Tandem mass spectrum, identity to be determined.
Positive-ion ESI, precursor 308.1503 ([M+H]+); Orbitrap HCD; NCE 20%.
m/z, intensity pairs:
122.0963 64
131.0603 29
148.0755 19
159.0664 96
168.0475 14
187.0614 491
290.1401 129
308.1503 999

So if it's [M+H]+, the molecule itself is 308.1503 - 1.0073 = 307.1430 Da.
12 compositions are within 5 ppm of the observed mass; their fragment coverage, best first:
C17H17N5O -0.9 ppm, 98%
C14H18FN5O2 -4.7 ppm, 83%
C13H22FNO6 -0.3 ppm, 81%
C9H19ClFN9 -1.9 ppm, 66%
C14H26FNOS2 -3.1 ppm, 23%
best_formula=C17H17N5O ppm_error=-0.9 rdbe=12
Sub-formulas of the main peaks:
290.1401 C17H16N5+, loss of water (H2O)
187.0614 C9H7N4O+, loss of C8H11N
159.0664 C8H7N4+, loss of C9H11NO
122.0963 C8H12N+, loss of C9H6N4O
The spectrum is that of N~1~-(3,5-DIMETHYLPHENYL)-2-[3-(2-PYRIDYL)-1H-1,2,4-TRIAZOL-5-YL]ACETAMIDE, C17H17N5O, SMILES Cc1cc(C)cc(NC(=O)Cc2nc(-c3ccccn3)n[nH]2)c1.
